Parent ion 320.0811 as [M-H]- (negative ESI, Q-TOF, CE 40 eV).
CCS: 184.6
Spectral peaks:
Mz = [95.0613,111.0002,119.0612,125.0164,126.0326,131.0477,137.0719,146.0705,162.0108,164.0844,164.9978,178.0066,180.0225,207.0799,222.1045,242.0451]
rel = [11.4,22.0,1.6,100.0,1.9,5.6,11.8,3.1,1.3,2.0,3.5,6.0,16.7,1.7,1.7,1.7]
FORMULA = C15H16ClN3O3
SMILES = Cc1cc(C(=O)N(CC(=O)O)Cc2ccc(Cl)cc2)nn1C
NAME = 2-{N-[(4-chlorophenyl)methyl]-1-(1,5-dimethyl-1H-pyrazol-3-yl)formamido}acetic acid
